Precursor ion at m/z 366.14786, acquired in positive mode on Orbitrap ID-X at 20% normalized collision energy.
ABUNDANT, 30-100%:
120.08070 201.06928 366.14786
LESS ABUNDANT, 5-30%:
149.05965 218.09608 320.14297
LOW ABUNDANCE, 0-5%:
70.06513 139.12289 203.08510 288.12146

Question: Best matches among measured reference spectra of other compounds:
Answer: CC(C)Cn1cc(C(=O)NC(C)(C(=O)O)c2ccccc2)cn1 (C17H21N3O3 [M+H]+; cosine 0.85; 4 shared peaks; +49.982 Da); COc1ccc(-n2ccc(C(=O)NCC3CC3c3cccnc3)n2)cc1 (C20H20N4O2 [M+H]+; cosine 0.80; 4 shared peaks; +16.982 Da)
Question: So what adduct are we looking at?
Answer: [M+H]+
Question: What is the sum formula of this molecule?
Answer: C17H23N3O4S
Question: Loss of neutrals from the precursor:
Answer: CH2O2 (formic acid (or H2O + CO)) to 320.14297
Question: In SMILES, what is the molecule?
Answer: CCc1nn(C)c(CC)c1S(=O)(=O)NC(C(=O)O)c1cccc(C)c1
